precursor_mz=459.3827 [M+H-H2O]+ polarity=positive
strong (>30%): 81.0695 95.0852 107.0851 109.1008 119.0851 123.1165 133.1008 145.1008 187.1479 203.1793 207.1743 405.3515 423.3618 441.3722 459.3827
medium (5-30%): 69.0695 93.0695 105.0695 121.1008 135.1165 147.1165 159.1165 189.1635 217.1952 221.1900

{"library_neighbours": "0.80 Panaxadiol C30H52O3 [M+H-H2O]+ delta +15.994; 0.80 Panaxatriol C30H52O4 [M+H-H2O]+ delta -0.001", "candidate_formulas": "C30H52O4 (-1.2 ppm), C23H52N6O2S (-2.6 ppm), C21H46F2N10 (-3.2 ppm), C28H51F3O2 (+3.9 ppm); 12 CHNOPSFCl formulas within 5 ppm", "formula": "C30H52O4", "neutral_losses": "H4O2 (two waters) to 423.3618", "smiles": "CC(C)=CCCC(C)(O)C1CCC2(C)C1C(O)CC1C3(C)CCC(O)C(C)(C)C3C(O)CC12C", "name": "Protopanaxatriol", "main_genus": "Panax", "instrument": "Orbitrap ID-X", "collision_energy": "NCE 20/30/60 merged"}
